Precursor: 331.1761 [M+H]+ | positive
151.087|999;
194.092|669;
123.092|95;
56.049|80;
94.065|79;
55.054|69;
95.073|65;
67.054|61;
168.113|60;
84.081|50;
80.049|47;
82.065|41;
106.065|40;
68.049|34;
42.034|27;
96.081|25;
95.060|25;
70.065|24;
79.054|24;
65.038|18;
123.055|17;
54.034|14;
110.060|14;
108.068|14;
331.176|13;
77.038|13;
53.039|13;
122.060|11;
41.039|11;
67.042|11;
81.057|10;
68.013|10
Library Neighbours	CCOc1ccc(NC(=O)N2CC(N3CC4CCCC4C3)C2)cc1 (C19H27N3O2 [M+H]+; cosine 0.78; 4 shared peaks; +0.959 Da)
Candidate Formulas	C13H27FO8 (-0.5 ppm), C17H22N4O3 (-1.1 ppm), C11H28Cl2N6O (-4.1 ppm); 22 CHNOPSFCl formulas within 5 ppm
Formula	C17H22N4O3
Fragments	194.092 C9H12N3O2+; 151.087 C8H11N2O+; 123.092 C7H11N2+; 95.073 C6H9N+; 94.065 C6H8N+; 67.054 C5H7+; 56.049 C3H6N+; 55.054 C4H7+
Smiles	COc1ccc(C)cc1NC(=O)N1CCC(c2cc(N)on2)CC1
Name	4-(5-AMINO-1,2-OXAZOL-3-YL)-N-(2-METHOXY-5-METHYLPHENYL)PIPERIDINE-1-CARBOXAMIDE
Instrument	Orbitrap ID-X, MSn scans merged into one pseudo-MS2
Collision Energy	stepped or merged NCE 20/30/40/60
